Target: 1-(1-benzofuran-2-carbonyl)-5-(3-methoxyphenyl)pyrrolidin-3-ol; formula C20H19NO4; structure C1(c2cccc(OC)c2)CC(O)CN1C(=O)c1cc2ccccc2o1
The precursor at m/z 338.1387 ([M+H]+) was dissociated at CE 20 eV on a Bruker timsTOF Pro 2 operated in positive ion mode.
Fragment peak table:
peak_list:
  - [135.081, 2, "C9H11O+"]
  - [144.058, 7, "C10H8O+"]
  - [145.029, 42, "C9H5O2+"]
  - [159.081, 75, "C11H11O+"]
  - [162.055, 19, "C9H8NO2+"]
  - [202.088, 2, "C12H12NO2+"]
  - [204.066, 36, "C11H10NO3+"]
  - [220.098, 2, "C12H14NO3+"]
  - [230.082, 9, "C13H12NO3+"]
  - [320.128, 4, "C20H18NO3+"]
  - [338.139, 100, "C20H20NO4+"]
CCS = 181.9
